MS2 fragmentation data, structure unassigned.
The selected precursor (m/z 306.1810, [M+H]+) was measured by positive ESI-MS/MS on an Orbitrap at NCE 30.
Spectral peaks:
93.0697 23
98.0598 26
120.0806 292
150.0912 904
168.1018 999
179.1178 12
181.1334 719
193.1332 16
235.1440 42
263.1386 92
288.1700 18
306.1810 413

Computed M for [M+H]+: 306.1810 - 1.0073 = 305.1737
The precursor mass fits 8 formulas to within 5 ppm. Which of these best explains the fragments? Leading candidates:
C16H23N3O3 -0.7 ppm, 100%
C10H24N7O2P +2.7 ppm, 97%
C9H23N9OS -3.0 ppm, 40%
C9H20FN9O2 +4.3 ppm, 96%
C13H24FN3O4 -4.5 ppm, 56%
Scoring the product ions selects C16H23N3O3 (mass error -0.7 ppm, RDBE 7).
Fragment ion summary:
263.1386 C14H19N2O3+, loss of C2H5N
235.1440 C13H19N2O2+, loss of C3H5NO
181.1334 C10H17N2O+, loss of C6H7NO2
150.0912 C9H12NO+, loss of C7H12N2O2
120.0806 C8H10N+, loss of C8H14N2O3
Annotation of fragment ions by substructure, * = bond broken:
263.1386 *C(=O)CC(*)C(=O)N(C)Cc1ncc(C)c(OC)c1C
181.1334 *N(C)Cc1ncc(C)c(OC)c1C
150.0912 *Cc1ncc(C)c(OC)c1C
120.0806 *Cc1ncc(C)c(*)c1C
Annotation: C(=O)(C1CC(=O)N(C)C1)N(C)Cc1ncc(C)c(OC)c1C, C16H23N3O3
